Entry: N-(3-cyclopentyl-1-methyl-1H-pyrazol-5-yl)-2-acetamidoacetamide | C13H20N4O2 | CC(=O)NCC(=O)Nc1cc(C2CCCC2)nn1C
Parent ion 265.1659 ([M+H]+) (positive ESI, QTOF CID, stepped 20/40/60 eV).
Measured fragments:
high [above 30% of base peak] at m/z 265.1664, 166.1344, 98.0716.
mid [5-30%] at m/z 223.1556, 208.1448, 178.1343, 110.0716.
low [below 5%] at m/z 219.1605, 81.0447.
Ion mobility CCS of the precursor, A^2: 165.7
